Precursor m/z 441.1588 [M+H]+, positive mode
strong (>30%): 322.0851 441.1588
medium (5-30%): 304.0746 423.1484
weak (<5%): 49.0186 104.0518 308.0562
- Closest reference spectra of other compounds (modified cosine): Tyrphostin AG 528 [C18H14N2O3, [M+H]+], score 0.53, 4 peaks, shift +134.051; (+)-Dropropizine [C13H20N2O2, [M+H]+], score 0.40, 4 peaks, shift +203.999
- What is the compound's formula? C22H24N4O4S
- Report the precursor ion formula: C22H25N4O4S+
- Assign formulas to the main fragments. 423.1484 C22H23N4O3S+, 304.0746 C14H14N3O3S+
- Parent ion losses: H2O (water) to 423.1484
- Structure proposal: COc1ccc(C)cc1NC(=O)Cn1nc(C(=O)N2CCOCC2)cc1-c1cccs1
- MS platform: Orbitrap ID-X
- Collision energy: 20% (normalized)
